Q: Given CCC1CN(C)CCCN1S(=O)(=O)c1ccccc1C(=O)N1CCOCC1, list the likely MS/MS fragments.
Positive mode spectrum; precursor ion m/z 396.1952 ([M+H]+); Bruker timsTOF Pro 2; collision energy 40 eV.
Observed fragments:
mz,intensity,formula
70.065,7,C4H8N+
98.097,5,C6H12N+
100.113,14,C6H14N+
141.139,5,C8H17N2+
168.996,13,C7H5O3S+
196.007,40,C8H6NO3S+
210.022,11,C9H8NO3S+
224.038,57,C10H10NO3S+
254.049,100,C11H12NO4S+
256.047,8,
309.128,37,C15H21N2O3S+
396.195,18,C19H30N3O4S+
CCS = 185.2
